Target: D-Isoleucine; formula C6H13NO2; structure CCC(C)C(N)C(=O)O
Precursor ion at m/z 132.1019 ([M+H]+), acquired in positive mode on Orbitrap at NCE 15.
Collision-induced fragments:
(69.0699, 0.055) <C5H9+>; (86.0965, 1.000) <C5H12N+>; (132.1023, 0.060) <C6H14NO2+>
